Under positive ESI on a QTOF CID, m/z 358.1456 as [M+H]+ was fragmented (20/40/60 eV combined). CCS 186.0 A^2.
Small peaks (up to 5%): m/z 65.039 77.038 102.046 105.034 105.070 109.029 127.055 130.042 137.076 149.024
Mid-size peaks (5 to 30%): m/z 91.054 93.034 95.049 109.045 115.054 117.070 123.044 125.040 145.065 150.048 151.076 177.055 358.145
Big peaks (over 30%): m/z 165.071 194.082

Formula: C20H20FNO4
Groups: amide; benzene ring; aryl fluoride
Smiles: O=C(NC1CCCOc2c(F)cccc21)c1ccc2c(c1)OCCCO2
